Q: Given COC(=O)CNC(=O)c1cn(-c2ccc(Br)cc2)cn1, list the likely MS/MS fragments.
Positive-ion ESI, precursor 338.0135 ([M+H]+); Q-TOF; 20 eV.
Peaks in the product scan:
248.9664(1.00)|268.9743(0.02)|277.9925(0.28)|292.0083(0.06)|305.9887(0.04)|320.0031(0.04)|338.0134(0.23)
CCS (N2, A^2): 174.7
